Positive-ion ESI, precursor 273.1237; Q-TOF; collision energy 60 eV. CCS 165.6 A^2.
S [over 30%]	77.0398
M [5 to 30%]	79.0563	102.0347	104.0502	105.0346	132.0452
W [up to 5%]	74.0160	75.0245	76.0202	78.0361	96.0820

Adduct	[M+H]+
Neutral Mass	272.1161
Precursor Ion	C15H17N2O3+
Formula	C15H16N2O3
Rdbe	9
Smiles	O=C(Cc1noc2ccccc12)NC1CC2CCC1O2
